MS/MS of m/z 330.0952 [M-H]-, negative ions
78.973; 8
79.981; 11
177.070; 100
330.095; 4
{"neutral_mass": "331.1024", "candidate_formulas": "C13H21N3O3S2 (+0.1 ppm), C10H19F2N3O5S (+3.4 ppm), C9H17N9OS2 (+8.2 ppm), C24H13NO (+8.3 ppm); 63 CHNOPSFCl formulas within 10 ppm", "formula": "C13H21N3O3S2", "fragments": "177.070 C6H13N2O2S-; 79.981 H2NO2S-; 78.973 HNO2S-", "smiles": "NS(=O)(=O)CC1CCN(C(=O)NCCc2cccs2)CC1", "instrument": "Bruker timsTOF Pro 2", "collision_energy": "20/40/60 eV combined", "ccs": "177.0"}
